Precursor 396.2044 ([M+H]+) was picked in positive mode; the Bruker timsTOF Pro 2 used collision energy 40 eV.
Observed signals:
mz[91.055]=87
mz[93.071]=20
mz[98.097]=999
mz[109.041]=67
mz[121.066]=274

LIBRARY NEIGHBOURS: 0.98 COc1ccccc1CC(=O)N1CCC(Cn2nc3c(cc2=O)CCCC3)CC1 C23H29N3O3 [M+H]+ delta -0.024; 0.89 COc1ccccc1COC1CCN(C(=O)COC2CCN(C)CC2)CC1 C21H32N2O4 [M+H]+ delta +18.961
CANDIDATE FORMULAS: C21H25N5O3 (+3.5 ppm), C16H31F2N5S2 (-4.5 ppm), C16H34ClN5S2 (+6.9 ppm), C14H30N5O6P (+9.5 ppm); 62 CHNOPSFCl formulas within 10 ppm
FORMULA: C21H25N5O3
FRAGMENTS: 121.066 C8H9O+; 98.097 C6H12N+; 91.055 C7H7+
GROUPS: amide; methoxy; benzene ring; pyrazole
SMILES: c1(CC(=O)N2CCCCCC2c2noc(-c3cnn(C)c3)n2)ccccc1OC
